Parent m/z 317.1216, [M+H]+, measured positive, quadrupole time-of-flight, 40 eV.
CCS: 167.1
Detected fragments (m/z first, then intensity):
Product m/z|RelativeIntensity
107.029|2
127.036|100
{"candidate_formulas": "C16H14F2N4O (+2.4 ppm), C18H20O3S (+3.2 ppm), C12H21N4O2PS (+6.5 ppm); 53 CHNOPSFCl formulas within 10 ppm", "formula": "C16H14F2N4O", "groups": "benzene ring, pyrimidine, aryl fluoride", "smiles": "c1c(F)ccc(CN(c2ncnc3onc(C)c23)C2CC2)c1F", "name": "N-cyclopropyl-N-[(2,4-difluorophenyl)methyl]-3-methyl-[1,2]oxazolo[5,4-d]pyrimidin-4-amine"}
